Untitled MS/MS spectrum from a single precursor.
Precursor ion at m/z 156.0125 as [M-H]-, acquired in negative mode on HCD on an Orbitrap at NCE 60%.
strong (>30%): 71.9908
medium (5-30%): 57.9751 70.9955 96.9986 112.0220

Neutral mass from [M-H]-: 156.0125 + 1.0073 = 157.0198 Da.
Accurate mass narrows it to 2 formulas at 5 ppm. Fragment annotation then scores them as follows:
C6H7NO2S +0.2 ppm, 100%
C4HF2N5 -1.4 ppm, 0%
Under C6H7NO2S, m/z 96.9986 reads as C4H3NS-; under C4HF2N5 it has no valid formula.
Final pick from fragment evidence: C6H7NO2S, at +0.2 ppm, RDBE 4.
Annotated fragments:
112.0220 C5H6NS-, loss of carbon dioxide (CO2)
96.9986 C4H3NS-, loss of C2H3O2
Proposed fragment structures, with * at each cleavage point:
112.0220 *c1c(C)nsc1C
Our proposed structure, Cc1nsc(C)c1C(=O)O, matches the formula C6H7NO2S.
